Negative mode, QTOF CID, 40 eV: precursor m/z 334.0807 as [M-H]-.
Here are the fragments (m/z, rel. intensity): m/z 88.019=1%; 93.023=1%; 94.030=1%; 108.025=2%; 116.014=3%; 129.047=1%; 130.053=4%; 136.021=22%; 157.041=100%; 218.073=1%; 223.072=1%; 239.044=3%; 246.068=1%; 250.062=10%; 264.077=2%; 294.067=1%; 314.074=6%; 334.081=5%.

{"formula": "C16H12F3N3O2", "name": "N-(1H-indol-5-yl)-6-(2,2,2-trifluoroethoxy)pyridine-2-carboxamide", "smiles": "O=C(Nc1ccc2[nH]ccc2c1)c1cccc(OCC(F)(F)F)n1"}
